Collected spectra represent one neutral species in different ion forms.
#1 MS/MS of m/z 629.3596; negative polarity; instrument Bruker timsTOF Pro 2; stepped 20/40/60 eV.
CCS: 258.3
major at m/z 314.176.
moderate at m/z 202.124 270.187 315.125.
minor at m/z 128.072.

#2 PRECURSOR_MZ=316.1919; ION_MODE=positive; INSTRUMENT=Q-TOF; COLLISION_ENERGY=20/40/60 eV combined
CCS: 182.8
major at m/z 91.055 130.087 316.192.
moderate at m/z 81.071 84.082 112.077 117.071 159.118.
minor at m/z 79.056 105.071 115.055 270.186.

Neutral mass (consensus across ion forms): 315.1834 from 629.3596 as [2M-H]-, 315.1846 from 316.1919 as [M+H]+
Formula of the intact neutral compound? C19H25NO3. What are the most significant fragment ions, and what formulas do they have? from the [2M-H]- precursor, 314.176 C19H24NO3-, 270.187 C18H24NO-, 202.124 C13H16NO-. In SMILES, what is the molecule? CC1(C(=O)O)CCN(C(=O)C2CCC(c3ccccc3)CC2)C1.
